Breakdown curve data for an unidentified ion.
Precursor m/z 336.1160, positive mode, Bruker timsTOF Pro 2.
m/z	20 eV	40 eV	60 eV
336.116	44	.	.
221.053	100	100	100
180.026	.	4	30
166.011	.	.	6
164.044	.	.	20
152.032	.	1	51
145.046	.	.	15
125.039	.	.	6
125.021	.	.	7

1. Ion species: [M+H]+
2. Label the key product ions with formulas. 221.053 C11H7F2N2O+, 164.044 C7H6N3O2+
3. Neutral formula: C16H15F2N3O3
4. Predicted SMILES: Cn1cc(C(=O)N2CCC(C(=O)O)C2)c(-c2ccc(F)cc2F)n1
